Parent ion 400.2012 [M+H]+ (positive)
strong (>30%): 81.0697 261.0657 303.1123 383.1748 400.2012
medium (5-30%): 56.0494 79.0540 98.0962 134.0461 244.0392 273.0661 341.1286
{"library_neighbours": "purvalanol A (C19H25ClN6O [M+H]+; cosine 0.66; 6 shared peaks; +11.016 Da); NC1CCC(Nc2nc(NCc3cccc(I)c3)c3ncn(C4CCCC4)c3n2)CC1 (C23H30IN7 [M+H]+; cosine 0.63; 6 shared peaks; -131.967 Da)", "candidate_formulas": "C20H26ClN7 (+0.3 ppm), C18H22FN9O (+2.0 ppm), C10H26F5N9S (-3.2 ppm), C22H26FN3O3 (-4.8 ppm), C21H21N9 (+4.8 ppm); 42 CHNOPSFCl formulas within 5 ppm", "formula": "C20H26ClN7", "neutral_losses": "H3N (ammonia) to 383.1748", "smiles": "CC(C)n1cnc2c(Nc3cccc(Cl)c3)nc(NC3CCCCC3N)nc21", "instrument": "Orbitrap ID-X", "collision_energy": "NCE 20/30/60 merged"}
